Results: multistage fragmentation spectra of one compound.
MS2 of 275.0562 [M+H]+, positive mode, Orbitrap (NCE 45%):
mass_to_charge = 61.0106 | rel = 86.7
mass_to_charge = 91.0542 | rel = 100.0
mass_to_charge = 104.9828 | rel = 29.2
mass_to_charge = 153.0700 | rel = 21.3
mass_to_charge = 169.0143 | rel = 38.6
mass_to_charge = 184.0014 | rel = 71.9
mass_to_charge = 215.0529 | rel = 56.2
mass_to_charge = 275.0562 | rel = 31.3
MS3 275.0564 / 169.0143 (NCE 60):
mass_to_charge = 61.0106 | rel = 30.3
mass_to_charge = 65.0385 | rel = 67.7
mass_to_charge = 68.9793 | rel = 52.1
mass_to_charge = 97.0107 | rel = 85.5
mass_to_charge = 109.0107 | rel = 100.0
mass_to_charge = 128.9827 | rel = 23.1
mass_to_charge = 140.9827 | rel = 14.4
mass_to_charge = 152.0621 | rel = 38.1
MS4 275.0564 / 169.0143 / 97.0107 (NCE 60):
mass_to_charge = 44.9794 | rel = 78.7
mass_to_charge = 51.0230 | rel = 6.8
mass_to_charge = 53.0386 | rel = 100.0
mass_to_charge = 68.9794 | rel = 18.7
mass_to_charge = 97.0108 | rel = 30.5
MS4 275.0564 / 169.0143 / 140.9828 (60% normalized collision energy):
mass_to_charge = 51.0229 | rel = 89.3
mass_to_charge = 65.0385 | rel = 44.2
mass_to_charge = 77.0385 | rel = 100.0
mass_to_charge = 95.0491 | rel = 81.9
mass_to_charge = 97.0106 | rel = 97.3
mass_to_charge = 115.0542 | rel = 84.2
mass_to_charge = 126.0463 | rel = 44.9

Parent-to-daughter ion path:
C15H15OS2+, minus C7H6O gives C8H9S2+, minus C3H4S gives C5H5S+
C15H15OS2+, minus C7H6O gives C8H9S2+, minus C2H4 gives C6H5S2+
{"formula": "C15H14OS2", "smiles": "O=C1C(=Cc2ccccc2)CCC1=C1SCCS1"}
